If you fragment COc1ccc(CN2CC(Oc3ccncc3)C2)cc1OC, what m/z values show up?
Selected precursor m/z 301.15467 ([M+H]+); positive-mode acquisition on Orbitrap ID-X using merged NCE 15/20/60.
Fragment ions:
mz: 151.07534 ab: 1000,
mz: 107.04893 ab: 114,
mz: 246.11303 ab: 62,
mz: 108.05672 ab: 59,
mz: 91.05394 ab: 37,
mz: 135.04400 ab: 31,
mz: 136.05186 ab: 26
